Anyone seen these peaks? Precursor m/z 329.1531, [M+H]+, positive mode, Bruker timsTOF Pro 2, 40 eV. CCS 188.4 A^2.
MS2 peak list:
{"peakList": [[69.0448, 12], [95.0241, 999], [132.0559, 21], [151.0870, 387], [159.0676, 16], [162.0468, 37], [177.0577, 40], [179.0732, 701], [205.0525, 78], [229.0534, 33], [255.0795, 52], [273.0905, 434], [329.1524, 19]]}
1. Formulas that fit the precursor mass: C16H17FN6O (+3.2 ppm), C12H22F2N2O6 (+3.8 ppm), C10H19F3N6O3 (-3.8 ppm), C11H24N2O9 (-7.2 ppm), C18H26ClFS (+9.3 ppm); 50 CHNOPSFCl formulas within 10 ppm
2. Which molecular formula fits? C16H17FN6O
3. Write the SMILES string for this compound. CC(C)Cn1cc(C(=O)Nc2ccc(F)c(-c3nc[nH]n3)c2)cn1
